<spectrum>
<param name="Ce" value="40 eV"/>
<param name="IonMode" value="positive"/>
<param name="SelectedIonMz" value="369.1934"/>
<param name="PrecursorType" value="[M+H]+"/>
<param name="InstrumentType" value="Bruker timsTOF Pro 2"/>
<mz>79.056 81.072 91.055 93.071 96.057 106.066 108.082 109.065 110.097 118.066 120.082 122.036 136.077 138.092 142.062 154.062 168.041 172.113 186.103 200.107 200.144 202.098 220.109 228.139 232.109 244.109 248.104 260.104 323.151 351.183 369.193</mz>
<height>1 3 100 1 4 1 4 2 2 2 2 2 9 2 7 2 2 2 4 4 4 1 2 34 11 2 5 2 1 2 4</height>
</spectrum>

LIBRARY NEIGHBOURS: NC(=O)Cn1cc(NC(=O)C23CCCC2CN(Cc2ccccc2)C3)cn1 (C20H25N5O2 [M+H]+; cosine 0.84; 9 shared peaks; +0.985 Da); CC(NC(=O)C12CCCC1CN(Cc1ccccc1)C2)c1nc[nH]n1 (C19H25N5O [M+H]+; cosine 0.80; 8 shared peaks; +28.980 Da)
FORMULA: C20H24N4O3
SMILES: O=C(O)Cn1ccc(NC(=O)C2CN(Cc3ccccc3)CC23CCC3)n1
